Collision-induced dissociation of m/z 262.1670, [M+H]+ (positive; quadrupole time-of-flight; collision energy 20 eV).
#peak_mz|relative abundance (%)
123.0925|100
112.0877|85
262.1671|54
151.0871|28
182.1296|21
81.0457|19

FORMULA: C13H19N5O
SMILES: Cc1nn(C)c(C)c1CC(=O)N(C)Cc1cc[nH]n1
